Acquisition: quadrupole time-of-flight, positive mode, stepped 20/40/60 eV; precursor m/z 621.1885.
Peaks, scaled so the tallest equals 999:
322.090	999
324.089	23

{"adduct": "[2M+Na]+", "neutral_mass": "299.0991", "formula": "C14H18FNO3S", "precursor_ion": "C28H36F2N2NaO6S2+"}
